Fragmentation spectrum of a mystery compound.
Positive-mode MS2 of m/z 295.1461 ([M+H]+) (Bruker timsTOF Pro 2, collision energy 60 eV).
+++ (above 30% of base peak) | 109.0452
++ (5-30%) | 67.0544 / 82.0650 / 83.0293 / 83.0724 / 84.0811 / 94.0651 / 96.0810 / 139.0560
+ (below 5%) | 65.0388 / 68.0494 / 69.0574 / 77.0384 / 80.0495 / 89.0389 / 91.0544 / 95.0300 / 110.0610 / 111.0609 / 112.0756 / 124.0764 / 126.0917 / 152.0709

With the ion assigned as [M+H]+, the free molecule has mass 295.1461 - 1.0073 = 294.1388.
Elemental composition C15H19FN2O3 (+2.9 ppm, RDBE 7), picked from 26 formulas within 10 ppm.
Major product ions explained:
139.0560 C8H8FO+, loss of C7H12N2O2
109.0452 C7H6F+, loss of C8H14N2O3; fluorobenzyl
96.0810 C6H10N+, loss of C9H10FNO3
94.0651 C6H8N+, loss of C9H12FNO3
84.0811 C5H10N+, loss of C10H10FNO3; tetrahydropyridinium (piperidine type)
83.0724 C5H9N+, loss of C10H11FNO3
83.0293 C5H4F+, loss of C10H16N2O3
82.0650 C5H8N+, loss of C10H12FNO3
67.0544 C5H7+, loss of C10H13FN2O3
The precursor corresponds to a C15H19FN2O3 species with structure Cc1ccc(F)cc1OCC(=O)N1CCCC(C(N)=O)C1.
